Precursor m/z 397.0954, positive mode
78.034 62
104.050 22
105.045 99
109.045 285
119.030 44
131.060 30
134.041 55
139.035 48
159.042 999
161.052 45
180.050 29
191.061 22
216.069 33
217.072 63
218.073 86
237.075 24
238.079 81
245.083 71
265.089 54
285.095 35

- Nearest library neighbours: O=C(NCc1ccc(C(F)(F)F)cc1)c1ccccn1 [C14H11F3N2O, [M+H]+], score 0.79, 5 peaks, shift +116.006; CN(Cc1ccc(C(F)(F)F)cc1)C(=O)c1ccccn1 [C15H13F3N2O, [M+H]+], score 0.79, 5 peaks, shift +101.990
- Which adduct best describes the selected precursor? [M+H]+
- Top-ranked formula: C17H15F3N4O2S
- Which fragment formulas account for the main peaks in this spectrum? 159.042 C8H6F3+, 139.035 C8H5F2+, 119.030 C8H4F+, 109.045 C7H6F+, 78.034 C5H4N+
- Total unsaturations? 11
- Structure, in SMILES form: CCn1c(-c2ccccn2)nnc1S(=O)(=O)Cc1cccc(C(F)(F)F)c1
- MS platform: Bruker timsTOF Pro 2
- Which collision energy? 60 eV
